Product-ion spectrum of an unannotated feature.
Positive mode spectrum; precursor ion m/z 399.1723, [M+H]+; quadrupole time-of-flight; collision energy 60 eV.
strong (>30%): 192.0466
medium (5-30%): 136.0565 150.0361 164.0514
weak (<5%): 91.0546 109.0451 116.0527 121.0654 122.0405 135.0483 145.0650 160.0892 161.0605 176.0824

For [M+H]+ the neutral molecule weighs 399.1723 - 1.0073 = 398.1650.
Elemental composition C22H23FN2O4 (+2.1 ppm, RDBE 12), picked from 122 formulas within 10 ppm.
Annotated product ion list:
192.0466 C10H7FNO2+, loss of C12H17NO2
164.0514 C9H7FNO+, loss of C13H17NO3
150.0361 C8H5FNO+, loss of C14H19NO3
136.0565 C8H7FN+, loss of C14H17NO4
135.0483 C8H6FN+, loss of C14H18NO4
Verdict: 6-[2-(2,5-dimethoxyphenyl)pyrrolidine-1-carbonyl]-7-fluoro-1,2,3,4-tetrahydroquinolin-2-one, formula C22H23FN2O4, SMILES c1c2c(cc(F)c1C(=O)N1CCCC1c1cc(OC)ccc1OC)NC(=O)CC2.
